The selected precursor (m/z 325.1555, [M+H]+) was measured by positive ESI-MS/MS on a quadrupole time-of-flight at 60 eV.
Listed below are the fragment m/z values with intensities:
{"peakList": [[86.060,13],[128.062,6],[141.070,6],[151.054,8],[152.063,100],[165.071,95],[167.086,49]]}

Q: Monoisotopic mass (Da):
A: 324.1474
Q: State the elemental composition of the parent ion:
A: C19H21N2O3+
Q: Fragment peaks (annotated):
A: 167.086 C13H11+, 165.071 C13H9+, 86.060 C4H8NO+
Q: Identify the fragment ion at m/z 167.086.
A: C13H11+
Q: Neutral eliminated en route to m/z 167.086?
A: C6H10N2O3
Q: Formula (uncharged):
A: C19H20N2O3
Q: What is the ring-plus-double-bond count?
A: 11
Q: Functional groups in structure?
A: amide; benzene ring; morpholine
Q: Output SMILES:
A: NC(=O)C1CN(C(=O)C(c2ccccc2)c2ccccc2)CCO1
